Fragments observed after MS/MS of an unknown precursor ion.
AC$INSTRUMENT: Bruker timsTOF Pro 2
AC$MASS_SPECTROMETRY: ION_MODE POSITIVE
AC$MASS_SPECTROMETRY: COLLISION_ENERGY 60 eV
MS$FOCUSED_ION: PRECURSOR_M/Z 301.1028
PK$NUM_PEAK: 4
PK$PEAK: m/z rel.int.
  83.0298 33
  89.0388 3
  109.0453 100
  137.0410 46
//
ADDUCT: [M+H]+
FORMULA: C13H17FN2O3S
SMILES: Cc1cccc(C(=O)N2CCCC(S(N)(=O)=O)C2)c1F
